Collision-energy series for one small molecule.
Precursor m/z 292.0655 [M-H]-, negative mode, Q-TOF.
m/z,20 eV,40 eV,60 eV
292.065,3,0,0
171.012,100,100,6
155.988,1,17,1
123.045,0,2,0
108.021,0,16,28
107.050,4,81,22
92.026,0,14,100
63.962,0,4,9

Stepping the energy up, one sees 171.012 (C7H7O3S-) lose its lead to 92.026 (C6H4O-).
Question: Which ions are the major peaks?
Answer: 171.012 C7H7O3S-; 155.988 C6H4O3S-; 107.050 C7H7O-; 92.026 C6H4O-
Question: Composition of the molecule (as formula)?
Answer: C14H15NO4S
Question: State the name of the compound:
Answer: N-(2-hydroxy-4-methylphenyl)-4-methoxybenzene-1-sulfonamide
Question: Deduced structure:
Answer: COc1ccc(S(=O)(=O)Nc2ccc(C)cc2O)cc1
